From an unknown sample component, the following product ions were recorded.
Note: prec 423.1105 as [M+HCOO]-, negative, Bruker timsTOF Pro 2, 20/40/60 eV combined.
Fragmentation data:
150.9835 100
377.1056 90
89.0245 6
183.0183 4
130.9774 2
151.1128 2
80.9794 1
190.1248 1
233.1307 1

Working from [M+HCOO]-: M = 423.1105 - 44.9982 = 378.1123 Da.
Taking C18H17F3N4S from the 145 candidates at 10 ppm (-0.8 ppm error, RDBE 11).
Major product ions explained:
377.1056 C18H16F3N4S-, loss of formic acid from the adduct (CH2O2)
150.9835 C5H2F3S-, loss of C14H16N4O2
So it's c12nnc(-c3ccc(NCc4csc(C(F)(F)F)c4)cc3)n1CCCC2, which fits C18H17F3N4S.
